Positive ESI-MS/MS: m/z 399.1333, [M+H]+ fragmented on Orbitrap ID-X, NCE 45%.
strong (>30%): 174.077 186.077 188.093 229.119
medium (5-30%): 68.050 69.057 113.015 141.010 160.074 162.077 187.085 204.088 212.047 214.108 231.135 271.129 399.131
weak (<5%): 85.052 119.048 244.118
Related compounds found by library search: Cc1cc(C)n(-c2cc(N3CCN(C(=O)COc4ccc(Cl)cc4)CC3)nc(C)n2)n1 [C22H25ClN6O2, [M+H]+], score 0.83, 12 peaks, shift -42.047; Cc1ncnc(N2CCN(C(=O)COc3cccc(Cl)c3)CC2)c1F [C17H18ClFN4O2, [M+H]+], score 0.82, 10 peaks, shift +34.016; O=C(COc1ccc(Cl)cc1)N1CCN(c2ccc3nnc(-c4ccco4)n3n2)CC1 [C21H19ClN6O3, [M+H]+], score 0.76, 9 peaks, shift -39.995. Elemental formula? C19H19ClN6O2. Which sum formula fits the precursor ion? C19H20ClN6O2+. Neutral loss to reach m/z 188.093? C10H10ClNO2. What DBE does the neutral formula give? 13. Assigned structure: Clc1ccc(OCC(=O)N2CCN(c3cc(-n4cccn4)ncn3)CC2)cc1.
